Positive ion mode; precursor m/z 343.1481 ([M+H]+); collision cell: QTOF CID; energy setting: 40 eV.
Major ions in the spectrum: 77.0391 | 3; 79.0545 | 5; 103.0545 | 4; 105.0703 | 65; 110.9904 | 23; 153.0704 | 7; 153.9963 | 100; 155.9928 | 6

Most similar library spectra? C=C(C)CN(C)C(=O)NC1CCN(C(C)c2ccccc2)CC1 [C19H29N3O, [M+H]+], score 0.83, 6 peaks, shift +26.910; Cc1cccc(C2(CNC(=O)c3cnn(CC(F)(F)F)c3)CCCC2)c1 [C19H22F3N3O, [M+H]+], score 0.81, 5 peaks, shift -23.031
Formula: C19H22N2O2S
Q: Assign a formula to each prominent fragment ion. 153.9963 C6H4NO2S+, 110.9904 C5H3OS+, 105.0703 C8H9+, 103.0545 C8H7+, 79.0545 C6H7+, 77.0391 C6H5+
Informative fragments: 77.0391 = phenyl
SMILES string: C(N)(=O)c1ccc(C(=O)N(CCc2ccccc2)C2CCCC2)s1
